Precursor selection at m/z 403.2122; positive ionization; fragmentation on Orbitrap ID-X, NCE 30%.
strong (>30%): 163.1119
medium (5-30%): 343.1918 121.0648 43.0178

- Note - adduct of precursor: [M+H]+
- Formulas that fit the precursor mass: C23H30O6 (+1.7 ppm), C18H31ClN4O4 (+3.8 ppm), C18H32Cl2N6 (-4.0 ppm); 48 CHNOPSFCl formulas within 5 ppm
- what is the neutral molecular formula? C23H30O6
- Identify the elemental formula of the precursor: C23H31O6+
- Determine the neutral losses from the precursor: C2H4O2 (acetic acid) to 343.1918
- Which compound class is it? Pregnane steroids
- Known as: Cortisone acetate
- Structure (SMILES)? CC(=O)OCC(=O)C1(O)CCC2C3CCC4=CC(=O)CCC4(C)C3C(=O)CC21C
